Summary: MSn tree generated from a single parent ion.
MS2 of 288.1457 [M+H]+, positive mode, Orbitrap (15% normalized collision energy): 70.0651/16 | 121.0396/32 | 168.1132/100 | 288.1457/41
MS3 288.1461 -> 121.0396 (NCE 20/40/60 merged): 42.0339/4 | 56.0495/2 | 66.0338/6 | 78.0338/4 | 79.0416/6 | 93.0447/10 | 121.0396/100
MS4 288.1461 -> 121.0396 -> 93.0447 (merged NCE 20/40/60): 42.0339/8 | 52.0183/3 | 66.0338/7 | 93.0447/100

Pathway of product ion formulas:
C14H18N5O2+ -(C8H13N3O)-> C6H5N2O+ -(CO)-> C5H5N2+
Which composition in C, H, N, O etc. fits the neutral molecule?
C14H17N5O2
Translate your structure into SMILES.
CCc1nc(C2CCCN2C(=O)Nc2ccncc2)no1
